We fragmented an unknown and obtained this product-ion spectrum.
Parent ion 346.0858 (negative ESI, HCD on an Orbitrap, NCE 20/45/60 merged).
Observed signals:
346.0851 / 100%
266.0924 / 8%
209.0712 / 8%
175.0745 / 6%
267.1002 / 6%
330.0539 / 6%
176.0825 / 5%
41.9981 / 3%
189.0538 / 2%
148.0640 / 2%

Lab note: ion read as [M-H]-, so M = 346.0858 + 1.0073 = 347.0931 Da.
Even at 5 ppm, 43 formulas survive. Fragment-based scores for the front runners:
C11H18ClN7O2S -0.1 ppm, 100%
C10H18N7O3PS +0.4 ppm, 100%
C16H17N3O4S -2.6 ppm, 100%
C8H19ClFN7O3S -3.4 ppm, 100%
C16H14FN3O5 +3.8 ppm, 88%
Tie-break: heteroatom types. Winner C16H17N3O4S (-2.6 ppm, RDBE 10); runner-up C11H18ClN7O2S needs more element kinds.
Interpretation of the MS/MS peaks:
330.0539 C15H12N3O4S-, loss of CH4
176.0825 C9H10N3O-, loss of C7H6O3S
175.0745 C9H9N3O-, loss of C7H7O3S
Substructures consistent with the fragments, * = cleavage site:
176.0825 *Nc1ccc2c(c1)CN(C)C(=O)N2
175.0745 *Nc1ccc2c(c1)CN(C)C(=O)N2
Can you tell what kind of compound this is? Benzodiazines
Structure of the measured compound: PFI-1, C16H17N3O4S, COc1ccccc1S(=O)(=O)Nc1ccc2c(c1)CN(C)C(=O)N2.
Be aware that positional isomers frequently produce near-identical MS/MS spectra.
